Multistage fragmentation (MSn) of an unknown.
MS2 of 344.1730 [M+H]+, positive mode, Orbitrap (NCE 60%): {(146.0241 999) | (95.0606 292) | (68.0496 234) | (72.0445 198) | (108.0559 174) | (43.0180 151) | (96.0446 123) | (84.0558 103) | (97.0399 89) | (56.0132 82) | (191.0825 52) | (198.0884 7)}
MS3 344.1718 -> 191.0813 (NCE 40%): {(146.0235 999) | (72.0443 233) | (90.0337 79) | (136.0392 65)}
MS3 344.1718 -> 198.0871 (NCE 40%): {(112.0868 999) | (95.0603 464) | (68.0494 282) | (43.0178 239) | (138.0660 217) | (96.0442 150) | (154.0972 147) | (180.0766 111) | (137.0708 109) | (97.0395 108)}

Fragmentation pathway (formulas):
C17H22N5O3+ -(C7H11N3O)-> C10H11N2O2+
Q: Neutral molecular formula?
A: C17H21N5O3
Q: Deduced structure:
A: Cc1nc(C2CCN(C(=O)Nc3ccc(C(=O)N(C)C)cc3)C2)no1
